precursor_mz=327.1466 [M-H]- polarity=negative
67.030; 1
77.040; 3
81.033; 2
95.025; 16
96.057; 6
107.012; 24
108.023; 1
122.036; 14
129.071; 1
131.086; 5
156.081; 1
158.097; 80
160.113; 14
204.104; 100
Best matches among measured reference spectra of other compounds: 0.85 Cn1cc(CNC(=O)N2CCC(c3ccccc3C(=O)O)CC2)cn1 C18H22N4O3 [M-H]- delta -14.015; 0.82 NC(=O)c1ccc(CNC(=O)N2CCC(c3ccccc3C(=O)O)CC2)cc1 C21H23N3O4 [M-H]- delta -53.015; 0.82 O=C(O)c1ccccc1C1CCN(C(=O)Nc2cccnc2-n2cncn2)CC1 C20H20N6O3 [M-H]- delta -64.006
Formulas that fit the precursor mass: C17H20N4O3 (+1.0 ppm), C13H24F3N2O2P (+3.4 ppm), C12H21ClN8O (+3.6 ppm), C17H25FO3S (+9.2 ppm); 45 CHNOPSFCl formulas within 10 ppm
Anyone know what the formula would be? C17H20N4O3
For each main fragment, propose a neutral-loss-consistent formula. 204.104 C12H14NO2-, 158.097 C11H12N-, 95.025 C4H3N2O-
2D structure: Cn1cc(NC(=O)N2CCC(c3ccccc3C(=O)O)CC2)cn1
MS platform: Bruker timsTOF Pro 2
Collision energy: 40 eV
Collision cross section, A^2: 173.5
